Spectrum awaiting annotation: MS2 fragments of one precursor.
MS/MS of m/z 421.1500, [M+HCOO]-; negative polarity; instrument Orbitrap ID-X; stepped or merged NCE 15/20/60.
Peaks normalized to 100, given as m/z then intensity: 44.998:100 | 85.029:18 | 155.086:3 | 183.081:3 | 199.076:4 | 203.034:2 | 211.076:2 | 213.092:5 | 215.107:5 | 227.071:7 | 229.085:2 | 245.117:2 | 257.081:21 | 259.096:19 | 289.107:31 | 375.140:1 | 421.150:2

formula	C20H24O7
groups	ester; lactone; aldehyde; alcohol; methoxy
smiles	C=C(C)C(=O)OC1C(C=O)=CCCC(CO)=CC2OC(=O)C(=C)C2C1OC
